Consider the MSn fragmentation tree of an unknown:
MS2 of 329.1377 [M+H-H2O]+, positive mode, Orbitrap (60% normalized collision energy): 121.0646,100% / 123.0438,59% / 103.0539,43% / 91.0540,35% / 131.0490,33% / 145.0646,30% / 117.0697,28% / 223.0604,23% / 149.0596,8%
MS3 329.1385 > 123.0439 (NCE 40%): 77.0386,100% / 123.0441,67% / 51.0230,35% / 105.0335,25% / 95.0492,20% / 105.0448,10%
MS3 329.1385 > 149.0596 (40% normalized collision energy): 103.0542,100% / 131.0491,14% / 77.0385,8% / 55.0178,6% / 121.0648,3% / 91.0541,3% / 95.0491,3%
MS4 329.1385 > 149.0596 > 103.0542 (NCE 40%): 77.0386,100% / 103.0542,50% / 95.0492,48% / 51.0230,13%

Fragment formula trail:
C19H21O5+ -(C12H14O3)-> C7H7O2+
C19H21O5+ -(C10H12O3)-> C9H9O2+ -(CH2O2)-> C8H7+
- Chemical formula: C19H22O6
- 2D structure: O=C(CCc1ccc(O)c(O)c1)CCC(O)Cc1ccc(O)c(O)c1
